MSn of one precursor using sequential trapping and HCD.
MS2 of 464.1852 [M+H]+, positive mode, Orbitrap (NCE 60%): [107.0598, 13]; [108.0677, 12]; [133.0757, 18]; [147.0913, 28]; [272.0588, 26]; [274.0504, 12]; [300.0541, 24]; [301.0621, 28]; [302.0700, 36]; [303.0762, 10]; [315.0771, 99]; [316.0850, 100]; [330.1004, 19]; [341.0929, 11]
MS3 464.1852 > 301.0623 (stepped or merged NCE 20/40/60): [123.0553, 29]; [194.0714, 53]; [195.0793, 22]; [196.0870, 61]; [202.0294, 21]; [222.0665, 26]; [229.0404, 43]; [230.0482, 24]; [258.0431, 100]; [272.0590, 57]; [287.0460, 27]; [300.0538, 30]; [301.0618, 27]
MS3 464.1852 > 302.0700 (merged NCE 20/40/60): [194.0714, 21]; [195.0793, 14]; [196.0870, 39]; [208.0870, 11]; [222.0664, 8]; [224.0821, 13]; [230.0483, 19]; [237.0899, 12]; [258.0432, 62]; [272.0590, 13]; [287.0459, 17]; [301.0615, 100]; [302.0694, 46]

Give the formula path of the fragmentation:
C25H27ClN5O2+ -(C10H15N2)-> C15H12ClN3O2+
C25H27ClN5O2+ -(C10H14N2)-> C15H13ClN3O2+
Q: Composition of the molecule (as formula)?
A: C25H26ClN5O2
Q: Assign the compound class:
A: Imidazoles
Q: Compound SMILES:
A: c1cnccc1CNC1CCN(c2ccn3cc(-c4cc(Cl)c(OC)cc4OC)nc3c2)C1
